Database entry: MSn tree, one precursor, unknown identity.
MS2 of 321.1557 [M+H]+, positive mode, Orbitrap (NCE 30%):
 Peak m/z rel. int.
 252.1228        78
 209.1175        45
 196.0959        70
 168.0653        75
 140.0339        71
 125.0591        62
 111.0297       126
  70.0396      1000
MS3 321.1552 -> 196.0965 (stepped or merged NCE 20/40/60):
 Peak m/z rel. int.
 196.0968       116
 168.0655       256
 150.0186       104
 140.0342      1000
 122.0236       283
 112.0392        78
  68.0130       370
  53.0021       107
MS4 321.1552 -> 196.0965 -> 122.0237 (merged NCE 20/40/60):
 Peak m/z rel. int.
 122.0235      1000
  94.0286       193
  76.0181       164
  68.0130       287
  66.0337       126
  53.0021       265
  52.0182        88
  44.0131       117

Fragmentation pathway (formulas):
C15H21N4O4+ -(C5H7N3O)-> C10H14NO3+
formula	C15H20N4O4
smiles	CCOc1cc(C(=O)Nn2cnnc2)cc(OCC)c1OCC
